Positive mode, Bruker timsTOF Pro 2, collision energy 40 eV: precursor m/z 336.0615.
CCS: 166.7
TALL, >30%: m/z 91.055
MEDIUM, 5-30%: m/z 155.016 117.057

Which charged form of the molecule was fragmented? [M+H]+. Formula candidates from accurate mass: C12H12F3N3O3S (-2.8 ppm), C12H18ClN3O2S2 (+4.0 ppm), C17H12ClF2NO2 (+5.3 ppm); 95 CHNOPSFCl formulas within 10 ppm. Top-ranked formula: C12H12F3N3O3S. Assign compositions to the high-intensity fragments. 155.016 C7H7O2S+; 91.055 C7H7+. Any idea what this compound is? 4-methyl-N-{1-[3-(trifluoromethyl)-1,2,4-oxadiazol-5-yl]ethyl}benzene-1-sulfonamide. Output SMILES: Cc1ccc(S(=O)(=O)NC(C)c2nc(C(F)(F)F)no2)cc1.
